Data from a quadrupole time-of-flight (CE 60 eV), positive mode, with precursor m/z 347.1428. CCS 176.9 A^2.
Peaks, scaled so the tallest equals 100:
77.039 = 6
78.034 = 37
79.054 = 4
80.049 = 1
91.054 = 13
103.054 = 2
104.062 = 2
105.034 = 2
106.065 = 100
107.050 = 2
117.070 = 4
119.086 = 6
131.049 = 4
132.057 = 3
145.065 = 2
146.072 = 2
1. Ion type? [M+H]+
2. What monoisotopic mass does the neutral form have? 346.1351
3. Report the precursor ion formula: C18H23N2O3S+
4. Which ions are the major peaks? 119.086 C9H11+, 106.065 C7H8N+, 91.054 C7H7+, 78.034 C5H4N+, 77.039 C6H5+
5. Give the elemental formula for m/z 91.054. C7H7+
6. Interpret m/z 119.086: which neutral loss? C9H12N2O3S
7. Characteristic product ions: 91.054 = benzyl/tropylium, 77.039 = phenyl
8. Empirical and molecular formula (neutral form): C18H22N2O3S
9. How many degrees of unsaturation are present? 9
10. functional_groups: sulfonamide; benzene ring; pyridine
11. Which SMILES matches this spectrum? c1cc2c(c(S(=O)(=O)N(C)C(C)c3ccccn3)c1)OC(C)(C)C2
